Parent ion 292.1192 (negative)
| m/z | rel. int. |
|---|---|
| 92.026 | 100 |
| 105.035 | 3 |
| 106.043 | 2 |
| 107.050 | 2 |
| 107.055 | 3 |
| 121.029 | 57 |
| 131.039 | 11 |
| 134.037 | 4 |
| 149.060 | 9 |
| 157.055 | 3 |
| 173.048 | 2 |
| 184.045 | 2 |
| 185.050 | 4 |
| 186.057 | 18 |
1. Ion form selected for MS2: [M-H]-
2. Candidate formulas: C11H15F4N5 (+0.4 ppm), C15H19NO5 (+0.5 ppm), C13H18F3NO3 (+8.9 ppm), C19H19NS (+9.1 ppm); 23 CHNOPSFCl formulas within 10 ppm
3. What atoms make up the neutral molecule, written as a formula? C15H19NO5
4. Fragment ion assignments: 186.057 C11H8NO2-, 121.029 C7H5O2-, 92.026 C6H4O-
5. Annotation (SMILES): COc1ccc(C(=O)NC(C)(C(=O)O)C2CC2)c(OC)c1
6. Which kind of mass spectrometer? Bruker timsTOF Pro 2
7. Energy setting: 60 eV
8. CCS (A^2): 173.4
